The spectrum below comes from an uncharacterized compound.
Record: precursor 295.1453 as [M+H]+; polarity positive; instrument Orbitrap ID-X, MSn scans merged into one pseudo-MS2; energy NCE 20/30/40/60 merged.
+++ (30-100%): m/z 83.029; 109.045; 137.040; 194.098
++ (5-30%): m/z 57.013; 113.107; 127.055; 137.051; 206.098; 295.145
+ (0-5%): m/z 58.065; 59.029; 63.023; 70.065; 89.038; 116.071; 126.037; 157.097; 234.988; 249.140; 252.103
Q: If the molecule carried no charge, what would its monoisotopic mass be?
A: 294.1380
Q: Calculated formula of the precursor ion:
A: C15H20FN2O3+
Q: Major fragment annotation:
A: 249.140 C14H18FN2O+; 206.098 C12H13FNO+; 194.098 C11H13FNO+; 137.040 C8H6FO+; 113.107 C6H13N2+; 109.045 C7H6F+; 89.038 C7H5+
Q: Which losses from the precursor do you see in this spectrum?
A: CH2O2 (formic acid (or H2O + CO)) to 249.140
Q: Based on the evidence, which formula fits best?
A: C15H19FN2O3
Q: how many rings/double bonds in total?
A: 7
Q: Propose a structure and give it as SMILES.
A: Cc1cc(C(=O)N2CCCN(CC(=O)O)CC2)ccc1F
